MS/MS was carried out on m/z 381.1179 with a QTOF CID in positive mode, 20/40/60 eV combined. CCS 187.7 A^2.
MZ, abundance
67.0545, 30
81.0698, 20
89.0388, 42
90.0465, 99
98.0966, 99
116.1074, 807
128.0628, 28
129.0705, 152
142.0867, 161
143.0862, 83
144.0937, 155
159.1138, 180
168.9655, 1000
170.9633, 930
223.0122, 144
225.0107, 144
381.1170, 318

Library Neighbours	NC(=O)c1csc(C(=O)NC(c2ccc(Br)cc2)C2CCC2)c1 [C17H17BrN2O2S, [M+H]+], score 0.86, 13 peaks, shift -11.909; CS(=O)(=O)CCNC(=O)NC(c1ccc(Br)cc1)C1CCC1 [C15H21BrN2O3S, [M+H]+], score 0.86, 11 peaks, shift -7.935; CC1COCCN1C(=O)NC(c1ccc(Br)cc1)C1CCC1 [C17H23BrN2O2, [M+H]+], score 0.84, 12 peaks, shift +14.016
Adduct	[M+H]+
Neutral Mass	380.1099
Formula	C18H25BrN2O2
Precursor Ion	C18H26BrN2O2+
Fragments	168.9655 C7H6Br+; 159.1138 C7H15N2O2+; 144.0937 C11H12+; 142.0867 C7H12NO2+; 116.1074 C6H14NO+
Smiles	O=C(NC(c1ccc(Br)cc1)C1CCC1)N1CCC(CO)CC1
Name	N-[(4-bromophenyl)(cyclobutyl)methyl]-4-(hydroxymethyl)piperidine-1-carboxamide
